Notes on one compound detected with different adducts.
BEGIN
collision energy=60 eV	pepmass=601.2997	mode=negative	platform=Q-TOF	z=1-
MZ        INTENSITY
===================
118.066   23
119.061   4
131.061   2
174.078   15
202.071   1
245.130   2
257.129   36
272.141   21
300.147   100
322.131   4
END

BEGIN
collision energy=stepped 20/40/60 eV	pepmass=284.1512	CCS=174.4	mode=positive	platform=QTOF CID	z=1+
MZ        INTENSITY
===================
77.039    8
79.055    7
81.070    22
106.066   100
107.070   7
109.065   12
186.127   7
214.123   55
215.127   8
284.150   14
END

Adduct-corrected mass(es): 301.1535 from 601.2997 as [2M-H]-; 301.1545 from 284.1512 as [M+H-H2O]+.
So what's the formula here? C15H19N5O2. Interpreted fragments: from the [M+H-H2O]+ precursor, 214.123 C14H16NO+; 109.065 C7H9O+; 106.066 C7H8N+; 81.070 C6H9+; 77.039 C6H5+. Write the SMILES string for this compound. c1(NC(=O)C2(O)CCCCC2)ccc(Cc2nnn[nH]2)cc1.
